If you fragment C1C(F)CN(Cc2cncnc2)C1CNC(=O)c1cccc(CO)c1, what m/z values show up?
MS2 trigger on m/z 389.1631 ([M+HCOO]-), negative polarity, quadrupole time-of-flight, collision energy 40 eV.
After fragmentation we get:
79.0293	0.03 C4H3N2-
79.0310	0.05
93.0462	0.46 C5H5N2-
107.0474	0.03
119.0500	0.03 C8H7O-
132.0466	0.05
134.0599	0.13 C8H8NO-
134.0712	0.05 C7H8N3-
146.0582	0.10
148.0414	0.09
150.0562	1.00 C8H8NO2-
160.0908	0.19
216.1009	0.08
227.0826	0.03
323.1473	0.16
323.1552	0.52
